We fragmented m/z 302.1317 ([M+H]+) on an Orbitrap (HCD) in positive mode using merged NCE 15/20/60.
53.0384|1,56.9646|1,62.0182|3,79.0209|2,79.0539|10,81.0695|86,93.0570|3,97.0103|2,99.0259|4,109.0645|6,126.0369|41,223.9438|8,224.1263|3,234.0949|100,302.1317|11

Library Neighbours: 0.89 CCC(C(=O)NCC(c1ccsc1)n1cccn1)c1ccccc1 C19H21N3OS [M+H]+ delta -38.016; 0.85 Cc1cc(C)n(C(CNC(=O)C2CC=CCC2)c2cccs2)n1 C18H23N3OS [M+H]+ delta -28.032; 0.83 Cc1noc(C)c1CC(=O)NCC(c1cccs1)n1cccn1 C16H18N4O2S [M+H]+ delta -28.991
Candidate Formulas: C15H21ClFNO2 (-0.2 ppm), C16H19N3OS (-1.5 ppm), C10H18F3N3O4 (-1.7 ppm); 15 CHNOPSFCl formulas within 5 ppm
Formula: C16H19N3OS
Rdbe: 9
Smiles: c1cnn(C(CNC(=O)C2CC=CCC2)c2ccsc2)c1
